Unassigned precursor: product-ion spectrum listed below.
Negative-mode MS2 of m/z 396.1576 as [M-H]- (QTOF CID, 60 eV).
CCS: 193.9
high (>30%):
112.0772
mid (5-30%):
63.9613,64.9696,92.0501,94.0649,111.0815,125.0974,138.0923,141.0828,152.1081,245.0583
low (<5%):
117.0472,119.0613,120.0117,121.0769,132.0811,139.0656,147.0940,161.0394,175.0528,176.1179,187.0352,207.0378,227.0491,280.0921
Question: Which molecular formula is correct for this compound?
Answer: C16H26F3N3O3S
Question: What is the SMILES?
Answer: O=C(C1CCCC1)N1CC(S(=O)(=O)NC2CCCN(CC(F)(F)F)C2)C1
